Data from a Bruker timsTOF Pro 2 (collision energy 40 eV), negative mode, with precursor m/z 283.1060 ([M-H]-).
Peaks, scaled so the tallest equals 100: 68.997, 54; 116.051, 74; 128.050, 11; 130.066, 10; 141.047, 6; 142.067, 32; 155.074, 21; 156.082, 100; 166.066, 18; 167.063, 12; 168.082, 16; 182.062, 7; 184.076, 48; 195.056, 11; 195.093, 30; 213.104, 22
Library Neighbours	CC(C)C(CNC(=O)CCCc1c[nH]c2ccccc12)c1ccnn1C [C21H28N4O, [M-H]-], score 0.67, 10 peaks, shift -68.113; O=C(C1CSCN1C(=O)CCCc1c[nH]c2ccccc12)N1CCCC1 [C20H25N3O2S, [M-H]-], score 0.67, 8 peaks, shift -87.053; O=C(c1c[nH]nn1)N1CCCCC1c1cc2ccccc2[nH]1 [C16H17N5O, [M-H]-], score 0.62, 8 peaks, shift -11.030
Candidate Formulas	C14H15F3N2O (-1.3 ppm), C7H12F4N8 (+4.1 ppm), C11H25ClN2S2 (-5.3 ppm), C14H21ClN2S (+6.6 ppm); 31 CHNOPSFCl formulas within 10 ppm
Formula	C14H15F3N2O
Fragments	184.076 C12H10NO-, 156.082 C11H10N-, 142.067 C10H8N-, 116.051 C8H6N-, 68.997 CF3-
Rdbe	7
Groups	amide, benzene ring, indole, trifluoromethyl
Smiles	O=C(CCCc1c[nH]c2ccccc12)NCC(F)(F)F
